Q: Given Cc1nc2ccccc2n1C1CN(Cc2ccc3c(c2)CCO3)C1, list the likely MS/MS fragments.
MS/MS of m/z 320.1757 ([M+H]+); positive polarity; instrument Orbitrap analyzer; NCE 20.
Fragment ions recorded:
(101.1068 23), (133.0645 999), (151.0749 57), (188.1067 115), (320.1758 140)
